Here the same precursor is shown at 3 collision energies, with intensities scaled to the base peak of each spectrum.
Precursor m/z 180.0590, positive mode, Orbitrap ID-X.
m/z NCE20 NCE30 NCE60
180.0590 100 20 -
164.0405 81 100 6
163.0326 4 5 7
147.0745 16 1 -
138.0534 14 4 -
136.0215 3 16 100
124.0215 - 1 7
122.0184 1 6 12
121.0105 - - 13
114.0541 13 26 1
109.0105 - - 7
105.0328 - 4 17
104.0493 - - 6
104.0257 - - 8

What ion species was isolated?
[M+H]+
Suggest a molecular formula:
C8H9N3S
Give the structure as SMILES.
Cn1c(=NN)sc2ccccc21
Annotated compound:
Besthorn's hydrazone
